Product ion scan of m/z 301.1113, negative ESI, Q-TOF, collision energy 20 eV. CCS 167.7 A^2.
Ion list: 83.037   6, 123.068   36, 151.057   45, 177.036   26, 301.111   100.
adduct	[M-H]-
formula	C15H15FN4O2
smiles	C1CC(C(=O)Nc2nncn2C2CC2)c2cccc(F)c2O1
name	N-(4-cyclopropyl-4H-1,2,4-triazol-3-yl)-8-fluoro-3,4-dihydro-2H-1-benzopyran-4-carboxamide
